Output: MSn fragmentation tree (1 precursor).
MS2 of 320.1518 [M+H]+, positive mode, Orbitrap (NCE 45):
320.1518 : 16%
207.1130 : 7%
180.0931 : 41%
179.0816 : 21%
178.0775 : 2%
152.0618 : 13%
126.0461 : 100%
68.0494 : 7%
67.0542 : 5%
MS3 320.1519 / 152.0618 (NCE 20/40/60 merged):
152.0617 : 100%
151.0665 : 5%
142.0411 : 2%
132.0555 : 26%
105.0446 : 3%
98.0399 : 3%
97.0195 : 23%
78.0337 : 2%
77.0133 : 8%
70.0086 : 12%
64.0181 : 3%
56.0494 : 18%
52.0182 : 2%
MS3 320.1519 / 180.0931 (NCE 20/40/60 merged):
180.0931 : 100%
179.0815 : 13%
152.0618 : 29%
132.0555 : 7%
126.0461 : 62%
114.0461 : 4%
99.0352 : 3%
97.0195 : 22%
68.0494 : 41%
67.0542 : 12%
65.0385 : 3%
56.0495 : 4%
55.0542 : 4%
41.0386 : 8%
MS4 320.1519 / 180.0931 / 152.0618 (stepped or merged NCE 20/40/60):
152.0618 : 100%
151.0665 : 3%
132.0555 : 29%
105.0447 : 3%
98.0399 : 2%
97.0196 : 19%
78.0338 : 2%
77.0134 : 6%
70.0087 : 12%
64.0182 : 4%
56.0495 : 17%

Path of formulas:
C15H19FN5O2+, minus C8H12N2O2 gives C7H7FN3+
C15H19FN5O2+, minus C6H8N2O2 gives C9H11FN3+, minus C2H4 gives C7H7FN3+
formula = C15H18FN5O2
smiles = O=C1CN(C2CCN(c3ncncc3F)CC2)C(=O)N1C1CC1
